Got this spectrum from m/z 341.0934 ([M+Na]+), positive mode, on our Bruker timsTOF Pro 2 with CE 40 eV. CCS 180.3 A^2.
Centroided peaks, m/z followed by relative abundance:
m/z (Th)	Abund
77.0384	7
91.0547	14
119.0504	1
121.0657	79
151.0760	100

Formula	C16H18N2O3S
Smiles	COc1ccc(CN(C(=O)C2CC2)c2nccs2)c(OC)c1
